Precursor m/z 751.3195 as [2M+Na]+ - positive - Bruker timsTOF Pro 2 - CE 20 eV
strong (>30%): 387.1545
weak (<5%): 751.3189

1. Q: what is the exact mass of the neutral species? 364.1648
2. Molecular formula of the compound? C19H20N6O2
3. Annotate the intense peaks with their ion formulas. 387.1545 C19H20N6NaO2+
